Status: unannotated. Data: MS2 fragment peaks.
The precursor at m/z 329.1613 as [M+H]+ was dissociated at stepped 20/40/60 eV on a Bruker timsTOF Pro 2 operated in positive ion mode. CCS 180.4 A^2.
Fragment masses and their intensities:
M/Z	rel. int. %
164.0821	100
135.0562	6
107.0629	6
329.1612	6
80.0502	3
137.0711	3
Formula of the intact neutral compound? C17H20N4O3. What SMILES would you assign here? c12cc(=O)[nH]nc1CCN(CC(=O)Nc1ccccc1OCC)C2.
